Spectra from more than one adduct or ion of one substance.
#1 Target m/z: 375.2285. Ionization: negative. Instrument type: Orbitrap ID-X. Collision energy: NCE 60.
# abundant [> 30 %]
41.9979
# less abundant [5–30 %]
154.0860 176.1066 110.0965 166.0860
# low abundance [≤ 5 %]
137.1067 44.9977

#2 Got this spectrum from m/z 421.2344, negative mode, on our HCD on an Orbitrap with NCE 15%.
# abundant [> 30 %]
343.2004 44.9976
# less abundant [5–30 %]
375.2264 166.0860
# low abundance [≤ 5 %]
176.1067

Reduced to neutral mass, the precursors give 376.2358 from 375.2285 as [M-H]-; 376.2362 from 421.2344 as [M+HCOO]-.
Formula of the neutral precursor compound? C21H32N2O4
Annotate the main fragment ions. from the [M+HCOO]- precursor, 44.9976 CHO2-
Structure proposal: CC(C)(C)c1ccc(C(=O)NCCC(=O)NC(CC(C)C)C(=O)OC)cc1
